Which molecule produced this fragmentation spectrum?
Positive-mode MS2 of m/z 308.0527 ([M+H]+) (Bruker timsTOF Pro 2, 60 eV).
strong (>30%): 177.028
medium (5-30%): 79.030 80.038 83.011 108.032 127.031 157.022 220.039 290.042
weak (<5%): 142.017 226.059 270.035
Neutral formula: C10H9ClF3N5O
Propose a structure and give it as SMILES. Cn1cc(Cl)c(NC(=O)c2ccn(CC(F)(F)F)n2)n1
